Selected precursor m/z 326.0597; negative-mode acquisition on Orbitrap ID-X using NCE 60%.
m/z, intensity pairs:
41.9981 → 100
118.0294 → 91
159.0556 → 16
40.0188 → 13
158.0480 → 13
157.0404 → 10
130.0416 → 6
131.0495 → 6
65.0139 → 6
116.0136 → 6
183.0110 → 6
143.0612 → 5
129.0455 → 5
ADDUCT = [M-H]-
CANDIDATE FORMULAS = C13H11F2N3O5 (+0.9 ppm), C8H14F5N3O3S (-1.9 ppm), C16H13N3O3S (-2.4 ppm), C17H14NO4P (+2.8 ppm); 40 CHNOPSFCl formulas within 5 ppm
FORMULA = C16H13N3O3S
FRAGMENTS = 159.0556 C9H7N2O-, 158.0480 C9H6N2O-, 157.0404 C9H5N2O-, 41.9981 CNO-, 40.0188 C2H2N-
SMILES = O=C(NCc1ccsc1)c1cc(-c2ccc3c(c2)OCO3)n[nH]1
